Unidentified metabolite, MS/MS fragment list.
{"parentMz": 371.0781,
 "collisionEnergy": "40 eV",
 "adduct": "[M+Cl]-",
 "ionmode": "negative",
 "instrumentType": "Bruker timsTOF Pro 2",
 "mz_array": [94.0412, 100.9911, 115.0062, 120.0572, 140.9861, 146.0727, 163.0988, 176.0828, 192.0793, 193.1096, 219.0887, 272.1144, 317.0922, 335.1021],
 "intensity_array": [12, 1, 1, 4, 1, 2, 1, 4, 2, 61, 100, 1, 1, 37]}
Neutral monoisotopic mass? 336.1102
Best-matching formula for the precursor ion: C14H17Cl2N6O2-
Assign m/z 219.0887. C10H11N4O2-
Give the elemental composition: C14H17ClN6O2
Rings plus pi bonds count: 9
What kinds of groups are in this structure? amide; aniline nitrogen; pyrazole; pyrimidine; aryl chloride
In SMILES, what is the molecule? O=C(Cn1cc(Cl)cn1)NC1CCOCC1Nc1ccncn1
Which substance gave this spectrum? 2-(4-chloro-1H-pyrazol-1-yl)-N-[(3S,4S)-3-[(pyrimidin-4-yl)amino]oxan-4-yl]acetamide
